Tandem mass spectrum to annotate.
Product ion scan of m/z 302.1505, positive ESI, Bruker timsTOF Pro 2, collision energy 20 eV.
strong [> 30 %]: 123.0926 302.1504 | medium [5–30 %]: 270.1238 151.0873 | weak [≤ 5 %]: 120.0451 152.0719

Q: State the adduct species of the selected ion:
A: [M+H]+
Q: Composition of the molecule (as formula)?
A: C16H19N3O3
Q: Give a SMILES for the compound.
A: COC(=O)c1ccccc1NC(=O)Cc1c(C)nn(C)c1C
